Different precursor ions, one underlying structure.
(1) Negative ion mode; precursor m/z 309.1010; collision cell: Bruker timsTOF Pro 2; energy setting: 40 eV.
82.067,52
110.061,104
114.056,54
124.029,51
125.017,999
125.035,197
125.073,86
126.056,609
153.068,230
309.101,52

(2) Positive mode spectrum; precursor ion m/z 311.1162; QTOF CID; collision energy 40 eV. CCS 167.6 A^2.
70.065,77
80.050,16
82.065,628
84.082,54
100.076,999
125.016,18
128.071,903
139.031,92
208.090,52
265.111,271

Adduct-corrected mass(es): 310.1083 from 309.1010 as [M-H]-; 310.1089 from 311.1162 as [M+H]+.
1. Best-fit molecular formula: C15H19ClN2O3
2. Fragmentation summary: from the [M-H]- precursor, 153.068 C7H9N2O2-, 126.056 C6H8NO2-, 125.035 C5H5N2O2-, 125.017 C7H6Cl-, 110.061 C6H8NO-
3. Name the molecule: (2R)-1-({[2-(4-chlorophenyl)ethyl]carbamoyl}methyl)pyrrolidine-2-carboxylic acid
4. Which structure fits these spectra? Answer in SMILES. O=C(CN1CCCC1C(=O)O)NCCc1ccc(Cl)cc1
